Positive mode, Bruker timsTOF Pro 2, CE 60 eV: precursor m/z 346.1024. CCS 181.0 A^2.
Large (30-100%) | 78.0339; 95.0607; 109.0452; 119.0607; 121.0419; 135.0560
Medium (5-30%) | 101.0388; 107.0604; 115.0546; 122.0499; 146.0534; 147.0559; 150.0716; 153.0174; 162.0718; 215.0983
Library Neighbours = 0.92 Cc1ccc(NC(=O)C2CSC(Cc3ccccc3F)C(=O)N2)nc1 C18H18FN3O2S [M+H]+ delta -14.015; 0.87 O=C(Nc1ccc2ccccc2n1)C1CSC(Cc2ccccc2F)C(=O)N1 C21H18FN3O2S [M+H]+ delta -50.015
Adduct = [M+H]+
Formula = C17H16FN3O2S
Diagnostic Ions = 109.0452 = fluorobenzyl
Smiles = O=C(Nc1ccccn1)C1CSC(Cc2ccccc2F)C(=O)N1
